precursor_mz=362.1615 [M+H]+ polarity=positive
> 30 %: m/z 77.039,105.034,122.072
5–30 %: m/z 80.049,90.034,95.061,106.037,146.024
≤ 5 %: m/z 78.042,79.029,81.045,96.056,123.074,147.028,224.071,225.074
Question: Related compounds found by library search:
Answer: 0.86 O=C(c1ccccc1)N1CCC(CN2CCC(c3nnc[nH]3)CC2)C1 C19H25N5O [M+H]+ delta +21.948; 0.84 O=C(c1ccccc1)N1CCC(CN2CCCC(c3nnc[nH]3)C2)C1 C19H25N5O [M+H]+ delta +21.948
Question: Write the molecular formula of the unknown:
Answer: C20H19N5O2
Question: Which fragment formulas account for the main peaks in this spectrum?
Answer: 224.071 C14H10NO2+, 146.024 C8H4NO2+, 122.072 C6H8N3+, 105.034 C7H5O+, 96.056 C4H6N3+, 90.034 C6H4N+, 77.039 C6H5+
Question: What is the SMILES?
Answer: O=C(Nc1ccccc1C(=O)NCCNc1ncccn1)c1ccccc1
Question: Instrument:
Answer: Bruker timsTOF Pro 2
Question: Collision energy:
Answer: 60 eV
Question: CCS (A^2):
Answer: 180.1
